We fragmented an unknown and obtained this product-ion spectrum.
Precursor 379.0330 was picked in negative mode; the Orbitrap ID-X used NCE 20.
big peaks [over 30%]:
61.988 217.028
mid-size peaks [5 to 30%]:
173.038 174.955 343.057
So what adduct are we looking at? [M+Cl]-. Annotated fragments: 343.057 C14H13F2N2O4S-. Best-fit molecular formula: C14H14F2N2O4S. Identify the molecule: 3,5-DIFLUOROBENZYL 2-ETHYL-5-METHYL-2H-1,2,6-THIADIAZINE-4-CARBOXYLATE 1,1-DIOXIDE. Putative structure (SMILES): CCN1C=C(C(=O)OCc2cc(F)cc(F)c2)C(C)=NS1(=O)=O.
